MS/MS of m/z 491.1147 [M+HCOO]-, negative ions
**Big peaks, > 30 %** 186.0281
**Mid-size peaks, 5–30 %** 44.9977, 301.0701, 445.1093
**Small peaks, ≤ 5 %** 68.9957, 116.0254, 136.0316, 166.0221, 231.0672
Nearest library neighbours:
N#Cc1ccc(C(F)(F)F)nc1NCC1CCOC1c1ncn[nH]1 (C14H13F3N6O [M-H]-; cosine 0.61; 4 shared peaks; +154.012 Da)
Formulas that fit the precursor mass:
C22H15F5N4O (-0.2 ppm), C17H21F3N6OS2 (-1.2 ppm), C15H24F2N2O9S (-1.3 ppm), C21H22F4O4S (-2.2 ppm); 156 CHNOPSFCl formulas within 5 ppm
Predicted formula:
C22H15F5N4O
What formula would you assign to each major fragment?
445.1093 C22H14F5N4O-; 301.0701 C15H8F3N4-; 186.0281 C7H3F3N3-
Common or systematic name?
N-[(2,4-DIFLUOROPHENYL)METHYL]-4-{[2-(TRIFLUOROMETHYL)-3H-IMIDAZO[4,5-B]PYRIDIN-3-YL]METHYL}BENZAMIDE
Which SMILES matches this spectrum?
O=C(NCc1ccc(F)cc1F)c1ccc(Cn2c(C(F)(F)F)nc3cccnc32)cc1
Which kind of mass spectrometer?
Orbitrap ID-X, MSn scans merged into one pseudo-MS2
Energy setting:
stepped or merged NCE 15/20/40/60
